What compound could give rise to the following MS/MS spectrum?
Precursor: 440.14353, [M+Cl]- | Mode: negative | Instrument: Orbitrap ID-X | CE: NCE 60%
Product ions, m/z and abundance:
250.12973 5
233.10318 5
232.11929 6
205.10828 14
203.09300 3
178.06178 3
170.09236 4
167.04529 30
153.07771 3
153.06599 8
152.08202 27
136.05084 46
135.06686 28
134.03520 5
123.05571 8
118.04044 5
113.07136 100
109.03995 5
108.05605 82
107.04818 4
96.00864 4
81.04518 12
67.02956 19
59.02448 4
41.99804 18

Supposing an [M+Cl]- ion, M works out to 440.14353 - 34.9694 = 405.1741 Da.
For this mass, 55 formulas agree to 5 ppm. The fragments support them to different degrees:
C16H26F2N5O3P 0.0 ppm, 100%
C15H22F3N7O3 +1.3 ppm, 100%
C19H25FN5O2P +2.8 ppm, 100%
C17H23N7O5 -4.8 ppm, 100%
Result: C17H23N7O5 (-4.8 ppm, RDBE 10). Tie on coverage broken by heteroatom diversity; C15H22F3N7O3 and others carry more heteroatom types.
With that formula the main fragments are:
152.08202 C7H10N3O-, loss of C10H13ClN4O4
136.05084 C6H6N3O-, loss of C11H17ClN4O4
134.03520 C6H4N3O-, loss of C11H19ClN4O4
123.05571 C6H7N2O-, loss of C11H16ClN5O4
113.07136 C5H9N2O-, loss of C12H14ClN5O4
108.05605 C5H6N3-, loss of C12H17ClN4O5
81.04518 C4H5N2-, loss of C13H18ClN5O5
67.02956 C3H3N2-, loss of C14H20ClN5O5
41.99804 CNO-, loss of C16H23ClN6O4; cyanate
Substructures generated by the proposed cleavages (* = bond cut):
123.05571 *C(=O)C(*)Cc1cnc[nH]1
113.07136 *N1CCCC1C(N)=O
108.05605 *NC(*)Cc1cnc[nH]1
81.04518 *Cc1cnc[nH]1
Predicted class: Amino acids, peptides, and analogues
The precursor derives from Taltirelin (C17H23N7O5), SMILES CN1C(=O)CC(C(=O)NC(Cc2cnc[nH]2)C(=O)N2CCCC2C(N)=O)NC1=O.
